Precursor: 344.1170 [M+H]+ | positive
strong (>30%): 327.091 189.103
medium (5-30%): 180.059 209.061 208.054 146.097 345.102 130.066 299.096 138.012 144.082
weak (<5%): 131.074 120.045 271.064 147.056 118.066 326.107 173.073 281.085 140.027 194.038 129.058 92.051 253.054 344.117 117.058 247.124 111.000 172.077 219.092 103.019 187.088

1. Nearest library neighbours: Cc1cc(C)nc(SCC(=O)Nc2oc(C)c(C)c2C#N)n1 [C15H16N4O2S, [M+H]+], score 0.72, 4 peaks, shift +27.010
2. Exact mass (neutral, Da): 343.1088
3. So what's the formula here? C18H18ClN3O2
4. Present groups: amide, lactam, aniline nitrogen, benzene ring, aryl chloride
5. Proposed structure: NC(=O)c1cccc(NC2CCCN(c3ccccc3Cl)C2=O)c1
6. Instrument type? Bruker timsTOF Pro 2
7. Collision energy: stepped 20/40/60 eV
8. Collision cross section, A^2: 176.1
